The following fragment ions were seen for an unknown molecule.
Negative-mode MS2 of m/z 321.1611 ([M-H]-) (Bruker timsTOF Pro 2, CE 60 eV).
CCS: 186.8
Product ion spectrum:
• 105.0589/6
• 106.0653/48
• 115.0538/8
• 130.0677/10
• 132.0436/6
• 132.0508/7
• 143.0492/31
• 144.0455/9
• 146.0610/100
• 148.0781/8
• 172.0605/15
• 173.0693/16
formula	C20H22N2O2
smiles	Cc1c(NC(=O)CC2CCCc3ccccc32)cccc1C(N)=O
